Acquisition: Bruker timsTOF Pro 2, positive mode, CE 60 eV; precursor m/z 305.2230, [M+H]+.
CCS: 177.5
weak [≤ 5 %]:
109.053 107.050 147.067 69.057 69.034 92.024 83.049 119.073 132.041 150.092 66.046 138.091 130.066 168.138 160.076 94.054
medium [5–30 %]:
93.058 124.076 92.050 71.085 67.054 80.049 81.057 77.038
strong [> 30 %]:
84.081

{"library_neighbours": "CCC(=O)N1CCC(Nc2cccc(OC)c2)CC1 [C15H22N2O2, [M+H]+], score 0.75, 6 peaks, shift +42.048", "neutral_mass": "304.2151", "candidate_formulas": "C18H28N2O2 (+2.1 ppm), C16H33O3P (-3.3 ppm), C13H29ClN6 (+4.9 ppm), C13H26F2N6 (-9.8 ppm); 9 CHNOPSFCl formulas within 10 ppm", "formula": "C18H28N2O2", "diagnostic_ions": "84.081 = tetrahydropyridinium (piperidine type), 77.038 = phenyl", "groups": "amide; methoxy; aniline nitrogen; benzene ring; piperidine", "name": "2-ethyl-1-{4-[(3-methoxyphenyl)amino]piperidin-1-yl}butan-1-one", "smiles": "CCC(CC)C(=O)N1CCC(Nc2cccc(OC)c2)CC1"}
